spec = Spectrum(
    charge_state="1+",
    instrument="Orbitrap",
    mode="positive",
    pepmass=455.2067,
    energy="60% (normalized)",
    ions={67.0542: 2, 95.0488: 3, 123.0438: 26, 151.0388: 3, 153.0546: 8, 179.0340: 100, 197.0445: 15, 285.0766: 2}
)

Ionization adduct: [M+H]+. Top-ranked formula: C26H30O7. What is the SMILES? C=C(C)C(CC=C(C)C)Cc1c(O)cc(OC)c2c1OC(c1ccc(O)cc1O)C(O)C2=O. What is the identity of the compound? Kushenol I. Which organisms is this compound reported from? Sophora flavescens, Megaselia flavescens, Gentiana straminea, Gentiana macrophylla.
